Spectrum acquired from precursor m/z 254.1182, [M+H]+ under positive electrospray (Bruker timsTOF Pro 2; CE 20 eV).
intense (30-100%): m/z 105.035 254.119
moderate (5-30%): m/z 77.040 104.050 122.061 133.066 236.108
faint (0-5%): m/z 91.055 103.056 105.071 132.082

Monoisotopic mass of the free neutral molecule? 253.1103
Parent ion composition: C16H16NO2+
Annotate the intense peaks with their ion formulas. 236.108 C16H14NO+, 133.066 C9H9O+, 105.035 C7H5O+
Assignment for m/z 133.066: C9H9O+
Neutral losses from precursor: H2O (water) to 236.108
Diagnostic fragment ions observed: 105.035 = benzoyl; 77.040 = phenyl
So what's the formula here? C16H15NO2
Sum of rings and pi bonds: 10
Predicted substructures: amide, benzene ring
Compound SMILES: O=C(NC1(c2ccccc2)COC1)c1ccccc1
What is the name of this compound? N-(3-phenyloxetan-3-yl)benzamide
